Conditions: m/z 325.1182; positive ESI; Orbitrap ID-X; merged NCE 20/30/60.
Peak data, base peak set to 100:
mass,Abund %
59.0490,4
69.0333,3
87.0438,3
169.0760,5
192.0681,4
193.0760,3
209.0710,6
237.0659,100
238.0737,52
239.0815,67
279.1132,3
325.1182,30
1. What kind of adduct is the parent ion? [M+H]+
2. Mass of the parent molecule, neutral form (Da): 324.1110
3. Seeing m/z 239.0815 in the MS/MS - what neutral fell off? C4H6O2
4. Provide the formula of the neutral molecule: C18H16N2O4
5. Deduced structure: CC(C)(Oc1cc2c(cc1-c1cncc(C#N)c1)CCO2)C(=O)O
